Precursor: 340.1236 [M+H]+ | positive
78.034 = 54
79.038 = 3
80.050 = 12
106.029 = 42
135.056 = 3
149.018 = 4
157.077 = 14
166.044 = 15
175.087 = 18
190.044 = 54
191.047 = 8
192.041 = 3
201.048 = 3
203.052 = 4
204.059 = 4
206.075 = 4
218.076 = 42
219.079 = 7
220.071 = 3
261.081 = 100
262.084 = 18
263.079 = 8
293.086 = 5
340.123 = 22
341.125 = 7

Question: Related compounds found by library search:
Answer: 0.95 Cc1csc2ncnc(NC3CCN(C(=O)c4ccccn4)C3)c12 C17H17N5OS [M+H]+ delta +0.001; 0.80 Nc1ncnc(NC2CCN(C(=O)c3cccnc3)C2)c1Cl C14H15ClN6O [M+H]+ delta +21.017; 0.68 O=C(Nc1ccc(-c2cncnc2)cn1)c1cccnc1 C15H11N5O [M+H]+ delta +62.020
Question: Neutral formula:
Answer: C17H17N5OS
Question: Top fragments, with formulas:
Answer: 261.081 C12H13N4OS+; 218.076 C11H12N3S+; 190.044 C9H8N3S+; 106.029 C6H4NO+; 78.034 C5H4N+
Question: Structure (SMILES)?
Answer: Cc1cc2c(NC3CCN(C(=O)c4ccccn4)C3)ncnc2s1
Question: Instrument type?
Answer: Bruker timsTOF Pro 2
Question: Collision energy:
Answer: 40 eV
Question: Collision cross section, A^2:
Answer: 178.6
